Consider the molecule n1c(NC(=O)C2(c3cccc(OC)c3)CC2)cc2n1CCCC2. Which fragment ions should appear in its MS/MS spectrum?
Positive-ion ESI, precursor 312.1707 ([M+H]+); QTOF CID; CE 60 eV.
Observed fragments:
{77.038/11;91.054/100;103.054/9;104.062/16;107.049/21;115.055/54;117.070/18;122.035/8;131.050/26;132.057/24;147.081/9;148.087/8}
CCS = 180.5
